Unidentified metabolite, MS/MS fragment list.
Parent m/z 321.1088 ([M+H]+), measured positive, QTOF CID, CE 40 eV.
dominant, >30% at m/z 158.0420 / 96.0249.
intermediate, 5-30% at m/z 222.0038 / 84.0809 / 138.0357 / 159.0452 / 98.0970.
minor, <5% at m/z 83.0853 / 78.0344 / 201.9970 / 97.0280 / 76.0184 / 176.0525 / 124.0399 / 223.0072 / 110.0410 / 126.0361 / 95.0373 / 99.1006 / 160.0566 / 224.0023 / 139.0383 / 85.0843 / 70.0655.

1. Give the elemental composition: C13H18F2N2O3S
2. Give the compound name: 2-(2,2-difluoroethoxy)-3-[(2-methylpiperidin-1-yl)sulfonyl]pyridine
3. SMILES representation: CC1CCCCN1S(=O)(=O)c1cccnc1OCC(F)F
